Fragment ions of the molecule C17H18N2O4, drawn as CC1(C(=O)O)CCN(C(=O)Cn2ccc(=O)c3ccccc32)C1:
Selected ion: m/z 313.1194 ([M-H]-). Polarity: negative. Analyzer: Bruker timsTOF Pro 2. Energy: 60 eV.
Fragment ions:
144.045 = 100.0, 128.070 = 35.5, 158.061 = 35.3, 128.051 = 23.1, 157.053 = 14.7, 102.035 = 12.0, 77.040 = 5.4, 184.041 = 5.3, 103.055 = 2.6
